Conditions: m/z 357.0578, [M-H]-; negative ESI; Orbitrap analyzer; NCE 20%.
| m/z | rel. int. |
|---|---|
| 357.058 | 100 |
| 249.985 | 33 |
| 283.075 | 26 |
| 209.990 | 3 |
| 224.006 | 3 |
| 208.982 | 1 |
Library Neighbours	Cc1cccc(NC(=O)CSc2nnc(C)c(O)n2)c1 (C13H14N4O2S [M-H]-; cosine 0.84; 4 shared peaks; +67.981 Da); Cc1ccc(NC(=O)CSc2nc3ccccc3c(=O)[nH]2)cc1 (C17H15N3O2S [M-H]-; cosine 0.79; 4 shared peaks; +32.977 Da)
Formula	C17H15ClN4OS
Fragments	249.985 C10H5ClN3OS-, 209.990 C8H5ClN3S-
Groups	amide; thioether; benzene ring; aryl chloride
Smiles	Cc1ccccc1NC(=O)CSc1n[nH]c(-c2ccc(Cl)cc2)n1
